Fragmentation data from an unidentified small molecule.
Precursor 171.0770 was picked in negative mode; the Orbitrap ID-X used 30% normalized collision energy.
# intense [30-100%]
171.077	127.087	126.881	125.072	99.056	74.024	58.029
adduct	[M-H]-
formula	C7H12N2O3
smiles	O=C(O)CNC(=O)C1CCCN1
name	H-pro-gly-oh
